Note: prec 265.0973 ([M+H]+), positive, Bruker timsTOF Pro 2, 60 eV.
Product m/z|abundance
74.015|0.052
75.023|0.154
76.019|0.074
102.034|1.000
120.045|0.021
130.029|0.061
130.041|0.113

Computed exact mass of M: 264.0899. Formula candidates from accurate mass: C8H14ClFN6O (-0.5 ppm), C16H12N2O2 (+0.6 ppm), C10H17ClF4O (-1.4 ppm); 25 CHNOPSFCl formulas within 10 ppm. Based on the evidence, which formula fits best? C16H12N2O2. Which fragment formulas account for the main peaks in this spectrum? 130.041 C9H6O+; 130.029 C8H4NO+; 102.034 C7H4N+; 76.019 C5H2N+; 75.023 C6H3+; 74.015 C6H2+. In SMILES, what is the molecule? N#Cc1cccc(C(=O)N2CCOc3ccccc32)c1.
